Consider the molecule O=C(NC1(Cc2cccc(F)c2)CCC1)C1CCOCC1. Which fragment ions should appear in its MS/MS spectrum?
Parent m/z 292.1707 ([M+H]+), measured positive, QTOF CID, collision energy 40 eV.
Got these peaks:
tall: 109.045 [C7H6F+]
medium: 67.055 [C5H7+], 85.066 [C5H9O+], 113.060 [C6H9O2+], 135.061 [C9H8F+]
short: 83.030, 163.092 [C11H12F+]
